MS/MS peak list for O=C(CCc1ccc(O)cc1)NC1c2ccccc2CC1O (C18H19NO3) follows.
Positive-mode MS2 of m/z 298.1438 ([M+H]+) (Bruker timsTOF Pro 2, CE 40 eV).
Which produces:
ProductMz	Relative	Annotation
77.0391	0.073	C6H5+
79.0549	0.057	C6H7+
91.0554	0.084	C7H7+
103.0551	0.069	C8H7+
105.0706	0.357	C8H9+
107.0499	1.000	C7H7O+
115.0547	0.086	C9H7+
121.0648	0.034	C8H9O+
132.0814	0.033	C9H10N+
133.0654	0.809	C9H9O+
